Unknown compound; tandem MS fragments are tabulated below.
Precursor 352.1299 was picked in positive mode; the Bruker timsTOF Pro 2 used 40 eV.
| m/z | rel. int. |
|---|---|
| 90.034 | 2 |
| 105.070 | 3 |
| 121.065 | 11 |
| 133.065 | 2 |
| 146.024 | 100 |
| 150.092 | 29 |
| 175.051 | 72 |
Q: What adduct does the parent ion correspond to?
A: [M+H]+
Q: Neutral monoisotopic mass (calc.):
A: 351.1219
Q: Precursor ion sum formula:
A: C19H18N3O4+
Q: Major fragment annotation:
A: 175.051 C9H7N2O2+; 150.092 C9H12NO+; 146.024 C8H4NO2+; 121.065 C8H9O+
Q: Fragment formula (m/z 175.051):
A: C9H7N2O2+
Q: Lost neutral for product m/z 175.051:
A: C10H11NO2
Q: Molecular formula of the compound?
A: C19H17N3O4
Q: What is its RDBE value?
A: 13
Q: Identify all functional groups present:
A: amide, phenol, benzene ring, pyrimidine
Q: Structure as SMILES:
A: O=C(Cn1c(=O)[nH]c2ccccc2c1=O)N1CCc2ccc(O)cc2C1
